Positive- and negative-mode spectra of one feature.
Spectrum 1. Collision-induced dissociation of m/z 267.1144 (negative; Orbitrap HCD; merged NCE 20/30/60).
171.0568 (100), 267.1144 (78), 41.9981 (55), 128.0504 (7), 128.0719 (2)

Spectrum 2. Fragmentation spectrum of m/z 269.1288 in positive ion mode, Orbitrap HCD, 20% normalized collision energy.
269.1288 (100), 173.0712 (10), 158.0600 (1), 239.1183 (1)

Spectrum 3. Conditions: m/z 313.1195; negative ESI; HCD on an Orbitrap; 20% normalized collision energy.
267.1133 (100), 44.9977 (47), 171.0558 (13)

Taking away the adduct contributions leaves 268.1217 from 267.1144 as [M-H]-, 268.1215 from 269.1288 as [M+H]+, 268.1213 from 313.1195 as [M+HCOO]-.
1. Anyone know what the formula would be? C16H16N2O2
2. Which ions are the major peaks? from the [M+H]+ precursor, 173.0712 C10H9N2O+
3. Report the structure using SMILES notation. O=C(NC1C=CC(CO)C1)c1cccc2cnccc12
